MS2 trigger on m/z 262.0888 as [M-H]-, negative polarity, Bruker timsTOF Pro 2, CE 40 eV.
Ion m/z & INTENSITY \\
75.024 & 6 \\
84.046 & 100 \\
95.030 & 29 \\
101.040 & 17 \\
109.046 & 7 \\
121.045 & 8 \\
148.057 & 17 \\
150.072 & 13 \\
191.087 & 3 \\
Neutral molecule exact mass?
263.0958
Candidate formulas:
C14H14FNO3 (+1.2 ppm), C8H15FN5O2P (+5.1 ppm), C9H14F5NO2 (+6.1 ppm), C14H17NO2S (-7.3 ppm); 20 CHNOPSFCl formulas within 10 ppm
Identify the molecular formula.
C14H14FNO3
Precursor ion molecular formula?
C14H13FNO3-
Peak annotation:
150.072 C9H9FN-, 148.057 C9H7FN-, 101.040 C8H5-, 95.030 C6H4F-, 84.046 C4H6NO-
Functional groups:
carboxylic acid; amide; benzene ring; aryl fluoride
Proposed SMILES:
O=C(O)C1(C(=O)NC2CC2c2cccc(F)c2)CC1
